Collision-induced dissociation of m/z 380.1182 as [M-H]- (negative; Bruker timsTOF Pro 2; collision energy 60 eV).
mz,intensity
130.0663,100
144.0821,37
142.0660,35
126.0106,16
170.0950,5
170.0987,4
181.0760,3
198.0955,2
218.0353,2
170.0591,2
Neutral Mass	381.1244
Formula	C21H20ClN3O2
Rdbe	13
Name	N-[1-(4-chlorophenyl)-2-oxopyrrolidin-3-yl]-2-(6-methyl-1H-indol-3-yl)acetamide
Smiles	c1cc(Cl)ccc1N1CCC(NC(=O)Cc2c[nH]c3cc(C)ccc23)C1=O
